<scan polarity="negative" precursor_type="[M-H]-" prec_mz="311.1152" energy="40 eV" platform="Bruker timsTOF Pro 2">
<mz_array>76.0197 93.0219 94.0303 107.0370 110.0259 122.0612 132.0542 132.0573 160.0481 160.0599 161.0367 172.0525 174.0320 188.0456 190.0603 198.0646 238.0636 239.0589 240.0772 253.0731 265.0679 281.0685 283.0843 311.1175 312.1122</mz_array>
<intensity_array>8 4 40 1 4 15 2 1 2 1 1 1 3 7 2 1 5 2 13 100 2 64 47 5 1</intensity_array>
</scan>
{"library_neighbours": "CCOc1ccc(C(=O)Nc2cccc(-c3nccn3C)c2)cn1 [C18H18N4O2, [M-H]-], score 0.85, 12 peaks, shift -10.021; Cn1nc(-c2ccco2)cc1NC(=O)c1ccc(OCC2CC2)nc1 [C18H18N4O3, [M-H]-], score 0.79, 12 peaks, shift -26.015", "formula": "C16H16N4O3", "fragments": "283.0843 C14H11N4O3-, 281.0685 C14H9N4O3-, 253.0731 C13H9N4O2-, 122.0612 C7H8NO-, 94.0303 C5H4NO-", "rdbe": "11", "groups": "amide; pyridine; furan; pyrazole", "smiles": "CCOc1ccc(C(=O)Nc2cc(-c3ccco3)nn2C)cn1", "name": "6-ethoxy-N-[3-(furan-2-yl)-1-methyl-1H-pyrazol-5-yl]pyridine-3-carboxamide"}
